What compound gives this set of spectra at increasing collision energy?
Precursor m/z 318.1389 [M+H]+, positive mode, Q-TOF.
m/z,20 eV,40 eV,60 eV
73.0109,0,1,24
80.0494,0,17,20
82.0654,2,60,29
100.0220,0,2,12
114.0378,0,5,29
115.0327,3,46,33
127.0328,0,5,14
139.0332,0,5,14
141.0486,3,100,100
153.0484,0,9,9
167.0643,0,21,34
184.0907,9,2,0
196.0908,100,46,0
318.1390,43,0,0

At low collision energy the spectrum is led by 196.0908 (C9H14N3S+); at high energy, 141.0486 (C6H9N2S+) takes over.
Write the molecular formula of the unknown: C15H19N5OS. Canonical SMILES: Cc1csc(N2CCN(CC(=O)Nc3ccncc3)CC2)n1.
